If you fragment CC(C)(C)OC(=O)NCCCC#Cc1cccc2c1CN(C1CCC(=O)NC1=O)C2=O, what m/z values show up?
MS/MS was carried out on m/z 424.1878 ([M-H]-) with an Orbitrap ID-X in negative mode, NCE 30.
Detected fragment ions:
strong (>30%): 350.1144
medium (5-30%): 324.1350 112.0398 41.9980 307.1086
weak (<5%): 424.1883 279.1135 306.1242
